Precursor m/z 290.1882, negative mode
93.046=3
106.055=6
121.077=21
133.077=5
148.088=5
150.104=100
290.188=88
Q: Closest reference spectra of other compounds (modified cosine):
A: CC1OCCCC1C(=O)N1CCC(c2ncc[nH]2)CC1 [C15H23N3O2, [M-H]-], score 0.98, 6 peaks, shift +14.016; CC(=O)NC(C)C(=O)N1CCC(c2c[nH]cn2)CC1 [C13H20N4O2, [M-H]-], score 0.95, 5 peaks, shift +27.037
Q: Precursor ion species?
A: [M-H]-
Q: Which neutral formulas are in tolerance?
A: C9H25N9S (+0.4 ppm), C13H26FN3O3 (-1.2 ppm), C16H25N3O2 (+2.7 ppm), C15H30ClNO2 (-3.5 ppm), C13H29N3O2S (-8.8 ppm); 9 CHNOPSFCl formulas within 10 ppm
Q: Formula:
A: C16H25N3O2
Q: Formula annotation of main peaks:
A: 150.104 C8H12N3-, 121.077 C7H9N2-, 106.055 C6H6N2-
Q: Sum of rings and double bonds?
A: 6
Q: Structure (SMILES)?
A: CCC1OCCCC1C(=O)N1CCC(c2ncc[nH]2)CC1
Q: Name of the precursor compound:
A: 1-(2-ethyloxane-3-carbonyl)-4-(1H-imidazol-2-yl)piperidine
Q: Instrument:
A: Bruker timsTOF Pro 2
Q: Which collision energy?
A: 20/40/60 eV combined
Q: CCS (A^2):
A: 176.6
